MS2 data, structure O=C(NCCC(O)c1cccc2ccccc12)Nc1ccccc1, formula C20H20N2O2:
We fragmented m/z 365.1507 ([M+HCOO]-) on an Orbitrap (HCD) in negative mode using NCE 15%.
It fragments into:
Mz=41.9980; RelativeIntensity=10
Mz=44.0137; RelativeIntensity=28
Mz=44.9977; RelativeIntensity=37
Mz=169.0654; RelativeIntensity=6
Mz=226.0864; RelativeIntensity=94
Mz=319.1442; RelativeIntensity=100
Mz=365.1499; RelativeIntensity=6
